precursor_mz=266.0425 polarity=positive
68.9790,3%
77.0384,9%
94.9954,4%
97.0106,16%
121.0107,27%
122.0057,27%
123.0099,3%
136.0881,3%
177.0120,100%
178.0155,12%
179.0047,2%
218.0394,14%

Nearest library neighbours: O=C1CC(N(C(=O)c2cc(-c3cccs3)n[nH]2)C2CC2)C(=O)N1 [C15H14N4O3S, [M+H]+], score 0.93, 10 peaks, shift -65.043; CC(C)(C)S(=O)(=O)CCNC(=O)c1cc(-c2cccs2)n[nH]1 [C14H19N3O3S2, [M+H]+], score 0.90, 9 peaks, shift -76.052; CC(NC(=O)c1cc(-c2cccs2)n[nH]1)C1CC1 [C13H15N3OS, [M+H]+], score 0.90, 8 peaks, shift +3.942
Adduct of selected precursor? [M+H-H2O]+
Formula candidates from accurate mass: C13H8F3NO3 (+0.6 ppm), C19H9NS (+0.8 ppm), C11H13N3O2S2 (+3.1 ppm), C10H9F4NO4 (-3.5 ppm), C11H5F4N5 (-8.2 ppm); 45 CHNOPSFCl formulas within 10 ppm
Predicted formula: C11H13N3O2S2
Fragment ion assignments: 218.0394 C10H8N3OS+; 177.0120 C8H5N2OS+
Identify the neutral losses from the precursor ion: CH4S (methanethiol) to 218.0394
Structural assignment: C(CNC(=O)c1cc(-c2cccs2)n[nH]1)S(C)=O
Instrument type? Bruker timsTOF Pro 2
Collision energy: stepped 20/40/60 eV
Collision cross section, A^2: 158.3
